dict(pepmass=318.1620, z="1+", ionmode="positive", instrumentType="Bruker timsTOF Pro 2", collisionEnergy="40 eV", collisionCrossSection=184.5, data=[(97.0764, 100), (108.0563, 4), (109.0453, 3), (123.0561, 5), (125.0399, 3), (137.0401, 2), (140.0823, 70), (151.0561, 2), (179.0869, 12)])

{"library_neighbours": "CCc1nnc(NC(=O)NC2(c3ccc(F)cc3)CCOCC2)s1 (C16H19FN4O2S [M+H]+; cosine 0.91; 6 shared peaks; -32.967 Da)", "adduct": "[M+H]+", "neutral_mass": "317.1540", "candidate_formulas": "C17H20FN3O2 (+2.4 ppm), C15H25FNO3P (-2.8 ppm), C14H24FN3O2S (-8.2 ppm); 31 CHNOPSFCl formulas within 10 ppm", "formula": "C17H20FN3O2", "fragments": "179.0869 C11H12FO+, 140.0823 C6H10N3O+, 97.0764 C5H9N2+", "rdbe": "9", "smiles": "Cc1cc(C(=O)NC2CC(C)(C)Oc3cc(F)ccc32)n(C)n1"}
